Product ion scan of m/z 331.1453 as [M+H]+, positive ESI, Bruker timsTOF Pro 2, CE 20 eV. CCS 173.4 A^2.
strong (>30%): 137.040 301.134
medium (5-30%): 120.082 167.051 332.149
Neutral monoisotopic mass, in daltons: 330.1380. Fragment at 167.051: C9H8FO2+. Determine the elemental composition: C18H19FN2O3. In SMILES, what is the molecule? C1OCOc2c(CNC(C(=O)NC)c3ccccc3)cc(F)cc21.
